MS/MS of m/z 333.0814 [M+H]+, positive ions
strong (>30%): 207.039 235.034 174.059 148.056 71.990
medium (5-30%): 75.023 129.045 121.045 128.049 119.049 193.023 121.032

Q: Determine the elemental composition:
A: C15H13FN4O2S
Q: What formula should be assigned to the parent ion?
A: C15H14FN4O2S+
Q: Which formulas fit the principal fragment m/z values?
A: 235.034 C11H8FN2OS+, 207.039 C10H8FN2S+, 193.023 C9H6FN2S+, 128.049 C9H6N+, 75.023 C6H3+, 71.990 C2H2NS+
Q: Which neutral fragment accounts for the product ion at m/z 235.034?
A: C4H6N2O
Q: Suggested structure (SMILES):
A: c1c(NC(=O)CSc2nccn2-c2ccc(F)cc2)noc1C
Q: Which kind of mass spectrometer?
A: Orbitrap ID-X, MSn scans merged into one pseudo-MS2
Q: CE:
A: stepped or merged NCE 20/30/40/60
